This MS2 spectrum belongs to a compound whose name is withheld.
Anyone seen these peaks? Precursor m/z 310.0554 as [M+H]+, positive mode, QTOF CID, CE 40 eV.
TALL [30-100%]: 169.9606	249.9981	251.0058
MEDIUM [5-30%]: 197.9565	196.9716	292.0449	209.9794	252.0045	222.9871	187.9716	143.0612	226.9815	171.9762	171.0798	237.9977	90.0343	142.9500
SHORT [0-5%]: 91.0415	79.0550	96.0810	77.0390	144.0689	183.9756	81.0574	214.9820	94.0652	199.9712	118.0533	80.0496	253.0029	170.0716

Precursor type [M+H]+; M(neutral) = 310.0554 - 1.0073 = 309.0481 Da.
Allowing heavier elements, C13H16BrN3O fits at +1.5 ppm (RDBE 7).
Product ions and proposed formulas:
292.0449 C13H15BrN3+, loss of water (H2O)
252.0045 C11H11BrNO+, loss of C2H6N2
249.9981 C10H9BrN3+, loss of C3H8O
209.9794 C8H7BrN2+, loss of C5H10NO
197.9565 C7H5BrNO+, loss of C6H12N2
196.9716 C7H6BrN2+, loss of C6H11NO
169.9606 C6H5BrN+, loss of C7H12N2O
Parts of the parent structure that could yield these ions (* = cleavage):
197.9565 *C(=O)c1nc(C)ccc1Br
169.9606 *c1nc(C)ccc1Br
Thus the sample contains rac-(1R,5S)-3-(3-bromo-6-methylpyridine-2-carbonyl)-3-azabicyclo[3.2.0]heptan-1-amine (C13H16BrN3O), drawn as Cc1ccc(Br)c(C(=O)N2CC3CCC3(N)C2)n1.
Alternative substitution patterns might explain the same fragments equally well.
